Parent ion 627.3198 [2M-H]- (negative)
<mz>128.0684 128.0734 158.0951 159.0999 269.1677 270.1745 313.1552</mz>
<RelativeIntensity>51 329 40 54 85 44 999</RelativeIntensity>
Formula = C18H22N2O3
Fragments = 313.1552 C18H21N2O3-, 269.1677 C17H21N2O-, 128.0734 C6H10NO2-
Smiles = C1C(C(=O)O)CCCN1C(=O)CCc1cn(C)c2ccccc12
Instrument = Bruker timsTOF Pro 2
Collision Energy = 40 eV
Ccs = 244.5
